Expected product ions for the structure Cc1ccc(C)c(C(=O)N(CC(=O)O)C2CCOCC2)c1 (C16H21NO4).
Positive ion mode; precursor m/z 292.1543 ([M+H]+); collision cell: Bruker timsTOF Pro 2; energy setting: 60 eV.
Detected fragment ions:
strong (>30%): 77.0380 [C6H5+] 79.0539 103.0548 [C8H7+] 105.0703 [C8H9+]
weak (<5%): 133.0637 [C9H9O+]
Ion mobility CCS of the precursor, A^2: 165.3
